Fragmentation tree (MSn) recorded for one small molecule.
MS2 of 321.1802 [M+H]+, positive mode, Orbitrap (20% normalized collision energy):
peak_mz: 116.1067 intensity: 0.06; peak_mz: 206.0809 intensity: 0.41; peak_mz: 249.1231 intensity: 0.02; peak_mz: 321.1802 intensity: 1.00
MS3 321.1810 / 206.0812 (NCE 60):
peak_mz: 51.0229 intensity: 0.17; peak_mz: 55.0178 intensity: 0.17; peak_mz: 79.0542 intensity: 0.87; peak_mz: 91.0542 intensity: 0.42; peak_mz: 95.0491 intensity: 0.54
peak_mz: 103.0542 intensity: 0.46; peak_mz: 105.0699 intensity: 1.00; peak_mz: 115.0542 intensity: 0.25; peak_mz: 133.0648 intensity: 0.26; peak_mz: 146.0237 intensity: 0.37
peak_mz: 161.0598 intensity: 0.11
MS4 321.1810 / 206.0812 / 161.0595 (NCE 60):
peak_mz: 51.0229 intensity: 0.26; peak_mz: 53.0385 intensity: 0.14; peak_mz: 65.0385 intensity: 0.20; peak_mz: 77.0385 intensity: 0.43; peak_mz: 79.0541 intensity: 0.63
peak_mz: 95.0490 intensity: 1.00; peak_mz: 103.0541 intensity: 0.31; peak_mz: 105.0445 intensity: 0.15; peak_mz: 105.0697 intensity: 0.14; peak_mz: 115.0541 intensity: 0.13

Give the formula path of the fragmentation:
C17H25N2O4+, minus C6H13NO gives C11H12NO3+, minus CH3NO gives C10H9O2+
Q: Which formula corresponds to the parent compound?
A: C17H24N2O4
Q: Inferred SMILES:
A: C1c2occ(C(=O)N3CCOCCC3C)c2C(=O)NCC1(C)C
